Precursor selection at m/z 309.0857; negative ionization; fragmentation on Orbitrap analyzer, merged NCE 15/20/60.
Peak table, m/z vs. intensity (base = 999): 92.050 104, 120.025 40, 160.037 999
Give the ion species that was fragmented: [M-H]-. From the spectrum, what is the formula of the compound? C15H13F3N2O2. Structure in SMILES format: O=C(Nc1cccc(C(F)(F)F)c1)OCCc1ccccn1.
